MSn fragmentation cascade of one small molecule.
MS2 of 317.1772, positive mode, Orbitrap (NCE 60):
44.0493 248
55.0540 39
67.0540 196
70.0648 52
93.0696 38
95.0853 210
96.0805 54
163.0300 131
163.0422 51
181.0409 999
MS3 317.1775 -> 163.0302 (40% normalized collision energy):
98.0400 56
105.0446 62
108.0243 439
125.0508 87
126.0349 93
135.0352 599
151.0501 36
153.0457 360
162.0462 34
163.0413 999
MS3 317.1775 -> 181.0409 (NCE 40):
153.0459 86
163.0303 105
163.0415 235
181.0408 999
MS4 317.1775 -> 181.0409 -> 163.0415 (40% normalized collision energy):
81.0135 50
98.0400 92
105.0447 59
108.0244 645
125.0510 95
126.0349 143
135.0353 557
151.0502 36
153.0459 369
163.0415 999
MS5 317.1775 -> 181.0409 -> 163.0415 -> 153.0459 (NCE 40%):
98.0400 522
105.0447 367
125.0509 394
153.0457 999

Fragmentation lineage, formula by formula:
C17H22FN4O+ -(C9H18N2)-> C8H4FN2O+
C17H22FN4O+ -(C6H17FN2)-> C11H5N2O+
- What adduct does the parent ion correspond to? [M+H]+
- Top-ranked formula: C17H21FN4O
- Putative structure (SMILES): C1CCC2(CCN(C)CC2)N1C(=O)c1cc(F)cc2[nH]cnc12
